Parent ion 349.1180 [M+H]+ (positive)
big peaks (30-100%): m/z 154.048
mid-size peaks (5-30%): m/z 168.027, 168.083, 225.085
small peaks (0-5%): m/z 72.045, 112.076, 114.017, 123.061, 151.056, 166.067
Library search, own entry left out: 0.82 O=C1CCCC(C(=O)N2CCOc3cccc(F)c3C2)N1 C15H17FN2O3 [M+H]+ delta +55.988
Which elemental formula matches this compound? C15H16F4N2O3
Sum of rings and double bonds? 7
Elucidated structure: CC(C)(NC(=O)C(F)(F)F)C(=O)N1CCOc2cccc(F)c2C1
Instrument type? Bruker timsTOF Pro 2
Collision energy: 40 eV
CCS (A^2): 169.8
